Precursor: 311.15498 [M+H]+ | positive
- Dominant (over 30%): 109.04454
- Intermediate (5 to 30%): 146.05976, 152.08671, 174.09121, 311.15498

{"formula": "C19H19FN2O", "fragments": "174.09121 C11H12NO+; 152.08671 C9H11FN+; 146.05976 C9H8NO+; 109.04454 C7H6F+", "diagnostic_ions": "109.04454 = fluorobenzyl", "groups": "tertiary amine, benzene ring, piperidine, aryl fluoride", "smiles": "Fc1ccccc1CN1CCCC(c2nc3ccccc3o2)C1", "instrument": "Orbitrap ID-X", "collision_energy": "45% (normalized)"}
